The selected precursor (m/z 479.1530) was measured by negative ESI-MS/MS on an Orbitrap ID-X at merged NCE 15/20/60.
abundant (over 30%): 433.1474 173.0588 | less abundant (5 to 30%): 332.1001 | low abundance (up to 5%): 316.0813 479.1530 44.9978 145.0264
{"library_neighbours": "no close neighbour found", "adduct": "[M+HCOO]-", "candidate_formulas": "C14H26F4N6OS2 (+0.5 ppm), C21H33Cl2O3P (+0.8 ppm), C18H28ClFN4O3S (-1.5 ppm), C21H21F3N4O3 (-4.1 ppm); 108 CHNOPSFCl formulas within 5 ppm", "formula": "C21H21F3N4O3", "smiles": "Cc1nc2ccc(NCc3cccc(C(F)(F)F)c3)cc2n(CCNC(=O)CO)c1=O"}
